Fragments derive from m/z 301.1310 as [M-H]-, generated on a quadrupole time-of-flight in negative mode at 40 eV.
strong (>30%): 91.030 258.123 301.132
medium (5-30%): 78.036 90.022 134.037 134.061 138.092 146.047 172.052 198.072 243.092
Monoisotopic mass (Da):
302.1379
Best-matching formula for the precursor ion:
C15H17N4O3-
Determine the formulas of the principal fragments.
243.092 C12H11N4O2-; 134.037 C6H4N3O-; 78.036 C5H4N-
Annotation, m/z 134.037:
C6H4N3O-
Which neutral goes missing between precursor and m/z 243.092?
C3H6O
Formula:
C15H18N4O3
Detected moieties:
amide, pyridine, morpholine
Write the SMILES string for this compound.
[nH]1nc2ccc(C(=O)N3CCOCC3CC3CC3)cn2c1=O
